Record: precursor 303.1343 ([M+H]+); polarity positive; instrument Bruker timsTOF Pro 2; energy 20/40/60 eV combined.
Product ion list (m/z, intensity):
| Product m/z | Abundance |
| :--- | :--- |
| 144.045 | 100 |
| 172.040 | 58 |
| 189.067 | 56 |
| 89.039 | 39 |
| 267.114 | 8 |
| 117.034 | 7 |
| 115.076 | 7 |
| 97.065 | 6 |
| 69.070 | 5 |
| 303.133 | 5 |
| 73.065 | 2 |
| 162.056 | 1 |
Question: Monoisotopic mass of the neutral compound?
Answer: 302.1267
Question: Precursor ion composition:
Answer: C16H19N2O4+
Question: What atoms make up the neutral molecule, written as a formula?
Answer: C16H18N2O4
Question: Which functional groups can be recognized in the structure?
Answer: carboxylic acid, amide, benzene ring, pyridine
Question: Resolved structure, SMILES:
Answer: CC(C)(CCC(=O)O)NC(=O)c1cc2ccccc2c(=O)[nH]1
